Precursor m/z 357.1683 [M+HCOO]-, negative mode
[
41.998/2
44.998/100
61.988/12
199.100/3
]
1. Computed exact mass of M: 312.1699
2. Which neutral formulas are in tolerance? C8H22ClFN10 (-0.2 ppm), C16H20N6O (+0.8 ppm), C15H30ClFOS (+3.5 ppm), C14H30FO2PS (+4.1 ppm), C11H20F4N6 (+4.9 ppm); 15 CHNOPSFCl formulas within 5 ppm
3. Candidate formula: C16H20N6O
4. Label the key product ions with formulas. 199.100 C11H11N4-
5. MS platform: Orbitrap ID-X
6. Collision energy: NCE 60%
